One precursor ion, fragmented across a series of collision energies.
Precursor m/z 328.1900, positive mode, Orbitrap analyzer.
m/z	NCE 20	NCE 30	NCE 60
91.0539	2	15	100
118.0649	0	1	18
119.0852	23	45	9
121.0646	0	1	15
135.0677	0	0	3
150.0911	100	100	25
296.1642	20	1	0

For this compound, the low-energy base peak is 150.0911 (C9H12NO+) and the high-energy base peak is 91.0539 (C7H7+).
ADDUCT: [M+H]+
FRAGMENTS: 296.1642 C19H22NO2+, 150.0911 C9H12NO+, 121.0646 C8H9O+, 119.0852 C9H11+, 118.0649 C8H8N+, 91.0539 C7H7+
FORMULA: C20H25NO3
SMILES: CCC(C(=O)NCC(OC)c1ccccc1OC)c1ccccc1
